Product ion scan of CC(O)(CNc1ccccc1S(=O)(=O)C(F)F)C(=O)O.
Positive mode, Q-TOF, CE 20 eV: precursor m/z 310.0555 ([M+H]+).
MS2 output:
106.0659 10
149.0844 18
159.0684 14 C10H9NO+
218.0098 5
220.0247 100
246.0396 4 C10H10F2NO2S+
264.0505 96 C10H12F2NO3S+
274.0346 4 C11H10F2NO3S+
310.0566 45 C11H14F2NO5S+
